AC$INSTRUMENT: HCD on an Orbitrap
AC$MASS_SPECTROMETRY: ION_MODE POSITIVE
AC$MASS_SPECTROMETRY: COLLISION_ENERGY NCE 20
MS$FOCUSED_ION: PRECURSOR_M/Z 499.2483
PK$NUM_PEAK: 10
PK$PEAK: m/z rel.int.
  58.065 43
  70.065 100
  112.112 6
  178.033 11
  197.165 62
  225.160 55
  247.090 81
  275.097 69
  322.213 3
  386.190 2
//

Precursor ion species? [M+H]+
Formula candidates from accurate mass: C25H34N6O3S (-0.6 ppm), C22H32F2N6O5 (+1.6 ppm), C19H36ClF5N4O3 (+2.8 ppm), C27H35ClF4N2 (-2.9 ppm); 115 CHNOPSFCl formulas within 5 ppm
Q: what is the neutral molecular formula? C25H34N6O3S
What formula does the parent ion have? C25H35N6O3S+
So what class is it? Organic acids and derivatives > Carboxylic acids and derivatives > Amino acids, peptides, and analogues
Give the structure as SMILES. CNC(C)C(=O)NC(C(=O)N1CCCC1C(=O)Nc1snnc1-c1ccccc1)C1CCCCC1
